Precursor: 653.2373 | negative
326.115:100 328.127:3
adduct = [2M-H]-
formula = C17H17N3O4
precursor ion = C34H33N6O8-
instrument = Bruker timsTOF Pro 2
collision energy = 20 eV
ccs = 258.4
